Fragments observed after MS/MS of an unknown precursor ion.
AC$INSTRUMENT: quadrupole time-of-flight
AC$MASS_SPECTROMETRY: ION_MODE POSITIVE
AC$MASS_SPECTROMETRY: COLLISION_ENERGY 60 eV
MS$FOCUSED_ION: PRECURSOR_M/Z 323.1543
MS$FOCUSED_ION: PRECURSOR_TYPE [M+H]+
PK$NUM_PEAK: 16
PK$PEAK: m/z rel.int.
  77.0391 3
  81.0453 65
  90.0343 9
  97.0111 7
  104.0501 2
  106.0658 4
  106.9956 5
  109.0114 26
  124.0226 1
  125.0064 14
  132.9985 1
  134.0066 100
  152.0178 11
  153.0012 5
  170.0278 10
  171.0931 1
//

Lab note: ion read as [M+H]+, so M = 323.1543 - 1.0073 = 322.1470 Da.
Only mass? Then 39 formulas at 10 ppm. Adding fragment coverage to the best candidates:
C15H22N4O2S +2.1 ppm, 100%
C12H20F2N4O4 +5.5 ppm, 95%
C11H22N4O7 -5.7 ppm, 90%
C17H20F2N2O2 -7.0 ppm, 96%
Record: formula C15H22N4O2S; mass accuracy +2.1 ppm; RDBE 7; chosen by fragment support.
Diagnostic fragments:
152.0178 C7H6NOS+, loss of C8H17N3O
134.0066 C7H4NS+, loss of C8H19N3O2
125.0064 C6H5OS+, loss of C9H18N4O
109.0114 C6H5S+, loss of C9H18N4O2
81.0453 C4H5N2+, loss of C11H18N2O2S
Portions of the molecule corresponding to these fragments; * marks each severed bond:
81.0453 *Cc1cc[nH]n1
These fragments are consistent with N-tert-butyl-2-({[(1H-pyrazol-3-yl)methyl]amino}methyl)benzene-1-sulfonamide, C15H22N4O2S (CC(C)(C)NS(=O)(=O)c1ccccc1CNCc1cc[nH]n1).
